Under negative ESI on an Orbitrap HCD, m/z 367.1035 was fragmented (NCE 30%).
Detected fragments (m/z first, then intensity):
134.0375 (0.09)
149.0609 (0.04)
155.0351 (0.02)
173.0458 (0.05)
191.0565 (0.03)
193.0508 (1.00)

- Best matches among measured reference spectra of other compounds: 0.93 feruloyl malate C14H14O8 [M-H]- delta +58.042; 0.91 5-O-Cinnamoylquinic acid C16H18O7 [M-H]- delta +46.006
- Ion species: [M-H]-
- Which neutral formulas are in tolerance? C17H20O9 (+0.1 ppm), C19H23ClFO2P (-0.1 ppm), C15H22F2O6S (+0.7 ppm), C13H20Cl2F2N6 (+3.6 ppm), C24H14F2N2 (-4.7 ppm); 65 CHNOPSFCl formulas within 5 ppm
- Write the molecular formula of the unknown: C17H20O9
- Peak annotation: 193.0508 C10H9O4-; 173.0458 C7H9O5-; 134.0375 C8H6O2-
- Class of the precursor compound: Organooxygen compounds / Alcohols and polyols
- Structure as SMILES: COc1cc(C=CC(=O)OC2CC(O)(C(=O)O)CC(O)C2O)ccc1O
- Putative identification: 3-Feruloylquinic acid
- Natural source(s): Coffea canephora, Artemisia annua, Prunus cerasus, Prunus avium and 18 more
